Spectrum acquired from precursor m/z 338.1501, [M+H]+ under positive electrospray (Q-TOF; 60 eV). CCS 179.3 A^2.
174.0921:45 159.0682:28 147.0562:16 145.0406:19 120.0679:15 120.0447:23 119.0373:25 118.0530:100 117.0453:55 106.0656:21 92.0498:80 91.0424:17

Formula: C19H19N3O3
Fragments: 174.0921 C11H12NO+; 159.0682 C10H9NO+; 147.0562 C8H7N2O+; 145.0406 C8H5N2O+; 118.0530 C7H6N2+; 117.0453 C7H5N2+; 106.0656 C7H8N+
Smiles: COc1cccc(C2CC(O)CN2C(=O)c2ccc3cncn3c2)c1
Name: 1-{imidazo[1,5-a]pyridine-6-carbonyl}-5-(3-methoxyphenyl)pyrrolidin-3-ol
